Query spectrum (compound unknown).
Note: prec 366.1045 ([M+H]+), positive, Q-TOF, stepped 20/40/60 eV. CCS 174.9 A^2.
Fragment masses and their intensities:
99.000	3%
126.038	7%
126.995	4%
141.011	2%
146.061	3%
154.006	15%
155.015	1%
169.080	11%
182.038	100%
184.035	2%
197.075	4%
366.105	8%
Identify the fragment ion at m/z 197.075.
C9H13N2OS+
Elemental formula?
C17H20ClN3O2S
Anyone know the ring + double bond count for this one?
9
Translate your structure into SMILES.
CCc1cnc(CN(C)C(=O)CN2CCOc3ccc(Cl)cc32)s1
